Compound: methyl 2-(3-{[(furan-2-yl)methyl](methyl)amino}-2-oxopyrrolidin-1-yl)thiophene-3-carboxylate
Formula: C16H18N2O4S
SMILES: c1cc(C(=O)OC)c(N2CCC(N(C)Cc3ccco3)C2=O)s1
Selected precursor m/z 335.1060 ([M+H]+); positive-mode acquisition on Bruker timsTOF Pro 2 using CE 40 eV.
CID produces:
# Tall, >30%
81.0347,138.0018
# Medium, 5-30%
193.0200,221.0384
# Short, <5%
110.0068,110.0610,111.0681,138.0924,164.0173,170.0275,192.0126,207.0591
CCS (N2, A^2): 172.0
